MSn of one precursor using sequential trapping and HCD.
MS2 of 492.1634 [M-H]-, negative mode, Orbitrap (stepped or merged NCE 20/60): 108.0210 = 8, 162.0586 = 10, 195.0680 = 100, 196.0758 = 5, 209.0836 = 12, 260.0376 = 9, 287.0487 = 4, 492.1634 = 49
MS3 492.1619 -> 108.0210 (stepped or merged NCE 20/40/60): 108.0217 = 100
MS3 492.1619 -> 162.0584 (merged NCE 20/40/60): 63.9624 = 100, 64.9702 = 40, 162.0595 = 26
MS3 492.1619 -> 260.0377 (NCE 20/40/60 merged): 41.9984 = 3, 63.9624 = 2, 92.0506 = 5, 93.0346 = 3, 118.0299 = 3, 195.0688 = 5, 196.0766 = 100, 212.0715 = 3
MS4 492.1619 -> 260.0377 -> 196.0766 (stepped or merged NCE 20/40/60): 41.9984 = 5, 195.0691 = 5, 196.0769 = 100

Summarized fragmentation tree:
C23H30N3O5S2- -(C17H18N2O3S)-> C6H12NO2S-
{"formula": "C23H31N3O5S2", "smiles": "CCN(CC)S(=O)(=O)c1ccc(NC(=O)c2cccc(S(=O)(=O)N3CCC(C)CC3)c2)cc1"}
